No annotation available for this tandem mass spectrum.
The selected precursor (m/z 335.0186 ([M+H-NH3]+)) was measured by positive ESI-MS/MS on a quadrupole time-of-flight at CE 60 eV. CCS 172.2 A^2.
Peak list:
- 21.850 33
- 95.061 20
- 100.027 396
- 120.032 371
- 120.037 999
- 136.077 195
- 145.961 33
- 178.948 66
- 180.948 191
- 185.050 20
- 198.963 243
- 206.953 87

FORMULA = C15H15BrFN3O
SMILES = c1(C2(N)CCCC2)noc(C=Cc2cc(Br)ccc2F)n1
NAME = 1-{5-[2-(5-bromo-2-fluorophenyl)ethenyl]-1,2,4-oxadiazol-3-yl}cyclopentan-1-amine
